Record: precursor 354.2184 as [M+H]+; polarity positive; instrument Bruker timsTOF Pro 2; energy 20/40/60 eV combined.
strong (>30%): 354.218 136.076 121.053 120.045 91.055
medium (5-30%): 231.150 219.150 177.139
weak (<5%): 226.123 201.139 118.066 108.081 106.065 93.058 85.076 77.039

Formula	C21H27N3O2
Smiles	c1cccc(OC)c1NCCC(=O)N1CCN(Cc2ccccc2)CC1
